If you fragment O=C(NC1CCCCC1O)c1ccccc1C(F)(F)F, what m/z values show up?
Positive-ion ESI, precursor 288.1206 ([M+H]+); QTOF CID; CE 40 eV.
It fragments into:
173.022,100 "C8H4F3O+"
150.036,2
145.027,42 "C7H4F3+"
130.030,6
Collision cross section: 155.6
